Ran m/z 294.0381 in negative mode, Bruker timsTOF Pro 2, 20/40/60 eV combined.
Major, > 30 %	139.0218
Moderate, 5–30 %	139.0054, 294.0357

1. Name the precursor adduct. [M-H]-
2. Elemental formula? C12H13N3O2S2
3. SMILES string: O(C)C(=O)c1cc(CSc2nnc(C3CC3)[nH]2)cs1
4. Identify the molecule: methyl 4-{[(5-cyclopropyl-4H-1,2,4-triazol-3-yl)sulfanyl]methyl}thiophene-2-carboxylate
